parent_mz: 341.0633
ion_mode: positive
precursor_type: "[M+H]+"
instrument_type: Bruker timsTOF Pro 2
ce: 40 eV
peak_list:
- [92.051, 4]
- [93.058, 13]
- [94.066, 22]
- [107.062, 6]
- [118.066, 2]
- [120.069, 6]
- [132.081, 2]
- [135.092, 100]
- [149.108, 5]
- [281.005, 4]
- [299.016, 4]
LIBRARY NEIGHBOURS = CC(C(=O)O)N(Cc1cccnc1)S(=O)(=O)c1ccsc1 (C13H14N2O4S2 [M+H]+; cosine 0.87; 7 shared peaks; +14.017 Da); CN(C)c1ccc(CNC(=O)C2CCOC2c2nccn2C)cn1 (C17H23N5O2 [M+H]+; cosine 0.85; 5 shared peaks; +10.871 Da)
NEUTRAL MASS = 340.0551
FORMULA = C14H16N2O4S2
SMILES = CC(C)N(Cc1cccnc1)S(=O)(=O)c1csc(C(=O)O)c1
